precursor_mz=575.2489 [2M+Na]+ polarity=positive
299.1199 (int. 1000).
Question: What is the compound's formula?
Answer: C15H20N2OS
Question: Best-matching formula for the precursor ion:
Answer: C30H40N4NaO2S2+
Question: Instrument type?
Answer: Bruker timsTOF Pro 2
Question: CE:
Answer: 20 eV
Question: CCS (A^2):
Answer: 233.7
